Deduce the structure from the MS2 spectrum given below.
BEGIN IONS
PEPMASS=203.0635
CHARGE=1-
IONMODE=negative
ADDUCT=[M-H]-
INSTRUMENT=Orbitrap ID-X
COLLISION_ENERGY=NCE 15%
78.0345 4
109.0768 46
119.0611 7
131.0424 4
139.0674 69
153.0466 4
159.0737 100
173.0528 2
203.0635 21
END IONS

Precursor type [M-H]-; M(neutral) = 203.0635 + 1.0073 = 204.0708 Da.
My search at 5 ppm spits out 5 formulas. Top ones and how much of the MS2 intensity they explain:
C13H13Cl +1.0 ppm, 0%
C8H10F2N2O2 -1.3 ppm, 100%
C11H9FN2O +4.3 ppm, 36%
Checked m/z 159.0737 again - fits C7H9F2N2- under C8H10F2N2O2, nothing fits under C11H9FN2O.
Going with C8H10F2N2O2 here - most fragments fit it, -1.3 ppm off, RDBE 4.
Which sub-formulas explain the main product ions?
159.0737 C7H9F2N2-, loss of carbon dioxide (CO2)
139.0674 C7H8FN2-, loss of CHFO2
119.0611 C7H7N2-, loss of CH2F2O2
109.0768 C6H9N2-, loss of C2F2O2
78.0345 C5H4N-, loss of C3H5F2NO2
For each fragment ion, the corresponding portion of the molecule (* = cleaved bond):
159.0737 *Cc1c(C)nn(C(F)F)c1C
109.0768 *Cc1c(C)nn(*)c1C
The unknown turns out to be 2-[1-(difluoromethyl)-3,5-dimethyl-1H-pyrazol-4-yl]acetic acid; its formula is C8H10F2N2O2 and its SMILES is Cc1nn(C(F)F)c(C)c1CC(=O)O.
